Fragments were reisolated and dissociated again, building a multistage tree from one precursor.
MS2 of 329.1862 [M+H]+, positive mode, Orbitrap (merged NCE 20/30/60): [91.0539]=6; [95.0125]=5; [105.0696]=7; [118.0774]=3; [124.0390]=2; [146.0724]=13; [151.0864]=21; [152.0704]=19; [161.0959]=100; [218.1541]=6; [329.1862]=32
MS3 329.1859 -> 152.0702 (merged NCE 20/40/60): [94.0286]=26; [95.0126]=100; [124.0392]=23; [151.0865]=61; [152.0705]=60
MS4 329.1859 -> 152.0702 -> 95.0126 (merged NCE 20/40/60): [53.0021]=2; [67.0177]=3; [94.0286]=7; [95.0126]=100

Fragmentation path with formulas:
C19H25N2O3+ -(C11H15NO)-> C8H10NO2+ -(C3H7N)-> C5H3O2+
What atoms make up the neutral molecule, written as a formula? C19H24N2O3. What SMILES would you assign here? CC(C)(C)c1ccc(C(=O)NCCCNC(=O)c2ccco2)cc1. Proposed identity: N-{3-[(4-tert-butylbenzoyl)amino]propyl}-2-furamide.
